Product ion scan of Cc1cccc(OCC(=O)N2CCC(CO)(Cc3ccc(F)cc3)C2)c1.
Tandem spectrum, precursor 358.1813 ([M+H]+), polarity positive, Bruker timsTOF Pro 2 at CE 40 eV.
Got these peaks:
{82.066 [34] (C5H8N+), 91.055 [40], 93.070 [14] (C7H9+), 100.076 [20] (C5H10NO+), 109.046 [51] (C7H6F+), 121.066 [62], 142.087 [100] (C7H12NO2+), 146.054 [8] (C10H7F+), 147.061 [15] (C10H8F+), 161.077 [23] (C11H10F+), 173.077 [8] (C12H10F+), 174.085 [9] (C12H11F+), 177.072 [9] (C11H10FO+), 178.104 [18] (C11H13FN+), 192.119 [19] (C12H15FN+), 204.119 [9] (C13H15FN+), 208.114 [10] (C12H15FNO+), 210.130 [27] (C12H17FNO+), 220.114 [48] (C13H15FNO+), 222.130 [42] (C13H17FNO+)}
CCS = 185.9
